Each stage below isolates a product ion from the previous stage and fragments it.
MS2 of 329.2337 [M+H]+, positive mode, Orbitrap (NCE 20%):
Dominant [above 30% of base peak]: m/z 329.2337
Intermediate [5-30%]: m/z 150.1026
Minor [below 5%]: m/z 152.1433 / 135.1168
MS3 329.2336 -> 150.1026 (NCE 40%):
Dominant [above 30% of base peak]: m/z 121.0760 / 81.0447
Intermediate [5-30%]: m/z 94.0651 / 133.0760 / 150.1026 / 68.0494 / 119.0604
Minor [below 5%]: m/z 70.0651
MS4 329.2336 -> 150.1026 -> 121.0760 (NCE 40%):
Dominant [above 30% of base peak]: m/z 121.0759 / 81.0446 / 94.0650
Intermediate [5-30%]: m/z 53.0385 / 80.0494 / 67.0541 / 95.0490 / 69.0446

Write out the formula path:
C19H29N4O+ -(C11H17NO)-> C8H12N3+ -(CH3N)-> C7H9N2+
Anyone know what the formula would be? C19H28N4O. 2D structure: N(C(=O)CN1CCCC1c1ccn[nH]1)C1C2CC3CC(C2)CC1C3. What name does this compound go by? N-(adamantan-2-yl)-2-[2-(1H-pyrazol-5-yl)pyrrolidin-1-yl]acetamide.
